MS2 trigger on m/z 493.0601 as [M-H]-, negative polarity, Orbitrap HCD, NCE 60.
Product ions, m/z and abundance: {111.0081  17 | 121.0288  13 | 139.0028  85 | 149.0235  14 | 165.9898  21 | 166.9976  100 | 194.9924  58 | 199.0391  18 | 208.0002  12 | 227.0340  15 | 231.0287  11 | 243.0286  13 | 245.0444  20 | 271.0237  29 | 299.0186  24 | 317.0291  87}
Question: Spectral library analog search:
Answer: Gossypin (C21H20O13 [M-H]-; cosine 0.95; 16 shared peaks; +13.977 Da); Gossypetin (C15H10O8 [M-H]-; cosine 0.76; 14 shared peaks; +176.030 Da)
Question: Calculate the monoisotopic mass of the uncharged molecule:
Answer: 494.0697
Question: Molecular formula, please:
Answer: C21H18O14
Question: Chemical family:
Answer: Flavonoids
Question: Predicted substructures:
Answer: carboxylic acid; phenol; alcohol; glycoside; benzene ring
Question: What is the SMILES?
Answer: O=C(O)C1OC(Oc2c(O)cc(O)c3c(=O)c(O)c(-c4ccc(O)c(O)c4)oc23)C(O)C(O)C1O
Question: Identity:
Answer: Hibifolin
